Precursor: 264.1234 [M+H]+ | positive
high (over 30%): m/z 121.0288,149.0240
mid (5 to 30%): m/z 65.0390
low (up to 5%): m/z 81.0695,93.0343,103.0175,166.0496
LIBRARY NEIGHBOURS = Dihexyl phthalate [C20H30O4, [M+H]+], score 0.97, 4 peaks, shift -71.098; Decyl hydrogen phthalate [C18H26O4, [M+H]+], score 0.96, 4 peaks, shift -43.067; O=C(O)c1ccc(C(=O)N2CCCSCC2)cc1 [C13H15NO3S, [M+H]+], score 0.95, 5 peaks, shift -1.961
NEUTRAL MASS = 263.1158
FORMULA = C14H17NO4
SMILES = CC1(CNC(=O)c2ccc(C(=O)O)cc2)CCOC1
INSTRUMENT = Bruker timsTOF Pro 2
COLLISION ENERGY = 40 eV
CCS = 161.3
